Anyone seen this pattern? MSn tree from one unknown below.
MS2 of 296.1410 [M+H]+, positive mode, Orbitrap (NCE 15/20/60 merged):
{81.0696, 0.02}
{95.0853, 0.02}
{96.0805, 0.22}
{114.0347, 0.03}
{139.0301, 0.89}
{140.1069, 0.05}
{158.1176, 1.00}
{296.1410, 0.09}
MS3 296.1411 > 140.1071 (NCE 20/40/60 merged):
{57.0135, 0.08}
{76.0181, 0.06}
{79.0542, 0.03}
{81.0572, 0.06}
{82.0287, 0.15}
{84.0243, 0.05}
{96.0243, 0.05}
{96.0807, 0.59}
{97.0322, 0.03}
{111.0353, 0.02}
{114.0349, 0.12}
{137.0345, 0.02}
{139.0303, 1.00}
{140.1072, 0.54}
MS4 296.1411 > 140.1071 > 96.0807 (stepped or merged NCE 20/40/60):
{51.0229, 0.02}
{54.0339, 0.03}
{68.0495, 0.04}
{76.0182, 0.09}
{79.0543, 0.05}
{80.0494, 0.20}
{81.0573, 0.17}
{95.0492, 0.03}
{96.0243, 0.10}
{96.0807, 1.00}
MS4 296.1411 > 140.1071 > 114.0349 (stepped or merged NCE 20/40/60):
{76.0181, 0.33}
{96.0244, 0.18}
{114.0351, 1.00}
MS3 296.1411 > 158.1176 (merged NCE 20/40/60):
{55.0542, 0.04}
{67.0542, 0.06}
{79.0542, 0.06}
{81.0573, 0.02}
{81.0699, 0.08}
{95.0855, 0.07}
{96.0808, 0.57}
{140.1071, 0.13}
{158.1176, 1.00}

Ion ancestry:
C14H19FN3O3+ -(C6H5FN2O2)-> C8H14NO+ -(C2H4O)-> C6H10N+
C14H19FN3O3+ -(C6H3FN2O)-> C8H16NO2+
Formula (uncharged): C14H18FN3O3
Q: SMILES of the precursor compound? C1(CCC(=O)O)CCCN(C(=O)Nc2cncc(F)c2)C1
